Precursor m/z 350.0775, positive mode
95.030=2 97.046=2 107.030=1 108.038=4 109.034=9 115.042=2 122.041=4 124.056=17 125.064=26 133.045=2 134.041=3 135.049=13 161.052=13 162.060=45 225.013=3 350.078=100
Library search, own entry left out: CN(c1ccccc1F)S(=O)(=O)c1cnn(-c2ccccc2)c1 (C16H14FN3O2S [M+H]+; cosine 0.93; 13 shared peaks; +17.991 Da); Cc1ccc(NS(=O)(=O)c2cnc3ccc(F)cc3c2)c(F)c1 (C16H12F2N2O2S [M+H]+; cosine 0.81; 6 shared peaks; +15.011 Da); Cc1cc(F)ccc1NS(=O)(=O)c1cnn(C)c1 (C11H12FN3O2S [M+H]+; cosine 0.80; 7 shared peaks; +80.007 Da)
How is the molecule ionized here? [M+H]+
Composition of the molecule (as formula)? C16H13F2N3O2S
Structure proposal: Cc1ccc(F)c(NS(=O)(=O)c2cnn(-c3ccccc3F)c2)c1
Instrument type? Bruker timsTOF Pro 2
Collision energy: 20/40/60 eV combined
Collision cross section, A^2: 177.2
